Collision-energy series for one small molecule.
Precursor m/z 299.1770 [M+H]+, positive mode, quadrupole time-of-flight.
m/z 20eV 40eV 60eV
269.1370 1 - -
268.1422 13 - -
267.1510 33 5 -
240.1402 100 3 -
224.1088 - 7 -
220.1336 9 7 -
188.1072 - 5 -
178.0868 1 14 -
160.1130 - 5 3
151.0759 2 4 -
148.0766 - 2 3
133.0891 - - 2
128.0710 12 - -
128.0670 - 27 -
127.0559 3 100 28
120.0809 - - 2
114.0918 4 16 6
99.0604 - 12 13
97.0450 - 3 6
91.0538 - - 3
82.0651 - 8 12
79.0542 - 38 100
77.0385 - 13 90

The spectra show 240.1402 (C13H19FNO2+) as the strongest signal at low energy, with 79.0542 (C6H7+) taking its place at high energy.
FORMULA	C15H23FN2O3
SMILES	CNC(=O)C1(COC)CCCN1C(=O)C(F)=C1CCCC1
NAME	1-(2-cyclopentylidene-2-fluoroacetyl)-2-(methoxymethyl)-N-methylpyrrolidine-2-carboxamide
